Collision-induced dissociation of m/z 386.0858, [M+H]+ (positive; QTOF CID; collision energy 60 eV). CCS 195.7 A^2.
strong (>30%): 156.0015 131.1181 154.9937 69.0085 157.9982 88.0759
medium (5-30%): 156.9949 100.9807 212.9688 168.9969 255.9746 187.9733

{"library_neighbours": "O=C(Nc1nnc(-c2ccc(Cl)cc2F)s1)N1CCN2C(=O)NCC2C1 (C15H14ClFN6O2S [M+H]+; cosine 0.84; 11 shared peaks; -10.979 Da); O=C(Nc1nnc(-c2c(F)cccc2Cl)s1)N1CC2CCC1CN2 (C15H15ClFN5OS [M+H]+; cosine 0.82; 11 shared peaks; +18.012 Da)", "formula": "C15H17ClFN5O2S", "smiles": "O=C(Nc1nnc(-c2c(F)cccc2Cl)s1)N1CCN(CCO)CC1"}
